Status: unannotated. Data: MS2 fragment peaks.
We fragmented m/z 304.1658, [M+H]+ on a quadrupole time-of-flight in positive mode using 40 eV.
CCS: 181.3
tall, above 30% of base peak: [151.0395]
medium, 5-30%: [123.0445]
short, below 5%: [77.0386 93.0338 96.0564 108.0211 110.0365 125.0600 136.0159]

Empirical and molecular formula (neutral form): C16H21N3O3. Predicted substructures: amide, methoxy, benzene ring, pyrazole. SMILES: C(Oc1ccc(C(=O)Nc2cnn(C)c2)cc1OC)C(C)C.
